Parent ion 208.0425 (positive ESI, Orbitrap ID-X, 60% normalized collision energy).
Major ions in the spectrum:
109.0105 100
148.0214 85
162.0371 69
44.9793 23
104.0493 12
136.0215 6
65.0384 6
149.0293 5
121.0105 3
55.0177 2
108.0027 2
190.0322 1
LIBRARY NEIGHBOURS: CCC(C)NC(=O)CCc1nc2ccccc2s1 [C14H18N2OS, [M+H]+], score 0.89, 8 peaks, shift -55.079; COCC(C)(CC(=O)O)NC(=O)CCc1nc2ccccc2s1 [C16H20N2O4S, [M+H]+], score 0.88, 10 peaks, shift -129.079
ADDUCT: [M+H]+
NEUTRAL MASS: 207.0354
CANDIDATE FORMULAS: C10H9NO2S (-0.9 ppm), C4H8F3NO5 (-1.1 ppm), C8H3F2N5 (-2.1 ppm); 5 CHNOPSFCl formulas within 5 ppm
FORMULA: C10H9NO2S
FRAGMENTS: 162.0371 C9H8NS+; 148.0214 C8H6NS+; 136.0215 C7H6NS+
NEUTRAL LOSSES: CH2O2 (formic acid (or H2O + CO)) to 162.0371; C2H4O2 (acetic acid) to 148.0214
RDBE: 7
SMILES: O=C(O)CCc1nc2ccccc2s1
NAME: 3-(1,3-benzothiazol-2-yl)propanoic acid
